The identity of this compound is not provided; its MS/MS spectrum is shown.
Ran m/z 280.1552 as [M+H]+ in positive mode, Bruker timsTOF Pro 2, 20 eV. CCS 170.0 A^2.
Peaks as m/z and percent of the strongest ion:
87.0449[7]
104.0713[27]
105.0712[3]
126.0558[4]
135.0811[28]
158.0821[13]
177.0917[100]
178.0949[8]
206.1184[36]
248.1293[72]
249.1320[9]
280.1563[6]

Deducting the [M+H]+ adduct from the precursor gives 280.1552 - 1.0073 = 279.1479 Da.
Searched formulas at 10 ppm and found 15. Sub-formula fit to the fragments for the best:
C8H21N7O2S +0.6 ppm, 84%
C15H21NO4 +3.1 ppm, 94%
C10H22ClN5O2 +6.2 ppm, 79%
C9H22N5O3P +6.8 ppm, 88%
C8H18FN7O3 +8.6 ppm, 74%
Given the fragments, C15H21NO4 is the most plausible formula (+3.1 ppm; RDBE 6).
Given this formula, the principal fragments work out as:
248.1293 C14H18NO3+, loss of methanol (CH4O)
206.1184 C12H16NO2+, loss of C3H6O2
177.0917 C11H13O2+, loss of C4H9NO2
135.0811 C9H11O+, loss of C6H11NO3
104.0713 C4H10NO2+, loss of C11H12O2
Bond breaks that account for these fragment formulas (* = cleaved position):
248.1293 *C(=O)CCNC(=O)CCOc1cc(C)ccc1C
206.1184 *CNC(=O)CCOc1cc(C)ccc1C
177.0917 *C(=O)CCOc1cc(C)ccc1C
135.0811 *COc1cc(C)ccc1C
Conclusion: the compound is COC(=O)CCNC(=O)CCOc1cc(C)ccc1C, formula C15H21NO4.
